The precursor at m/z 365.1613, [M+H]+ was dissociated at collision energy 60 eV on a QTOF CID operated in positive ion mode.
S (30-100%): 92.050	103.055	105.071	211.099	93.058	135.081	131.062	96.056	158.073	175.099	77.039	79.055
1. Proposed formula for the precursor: C20H21N4O3+
2. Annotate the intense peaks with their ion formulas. 211.099 C12H11N4+, 105.071 C8H9+, 103.055 C8H7+, 93.058 C6H7N+, 92.050 C6H6N+
3. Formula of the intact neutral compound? C20H20N4O3
4. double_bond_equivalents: 13
5. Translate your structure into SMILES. COc1ccc2c(c1)CC(C(=O)Nc1ccn(Cc3ccncc3)n1)CO2
6. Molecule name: 6-methoxy-N-{1-[(pyridin-4-yl)methyl]-1H-pyrazol-3-yl}-3,4-dihydro-2H-1-benzopyran-3-carboxamide
